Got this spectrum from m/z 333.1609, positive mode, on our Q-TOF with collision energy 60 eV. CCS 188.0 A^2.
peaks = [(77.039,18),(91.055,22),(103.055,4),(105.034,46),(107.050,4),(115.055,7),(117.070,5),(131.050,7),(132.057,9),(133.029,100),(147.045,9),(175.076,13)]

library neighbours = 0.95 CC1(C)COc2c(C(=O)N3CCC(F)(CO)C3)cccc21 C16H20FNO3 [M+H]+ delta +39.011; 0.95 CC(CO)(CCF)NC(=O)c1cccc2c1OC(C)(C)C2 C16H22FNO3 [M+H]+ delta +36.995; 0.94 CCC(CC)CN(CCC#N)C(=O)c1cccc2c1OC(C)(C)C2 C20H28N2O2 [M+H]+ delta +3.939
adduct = [M+H]+
formula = C21H20N2O2
groups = amide; nitrile; benzene ring
smiles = CC1(C)COc2c(C(=O)NC3(c4cccc(C#N)c4)CC3)cccc21
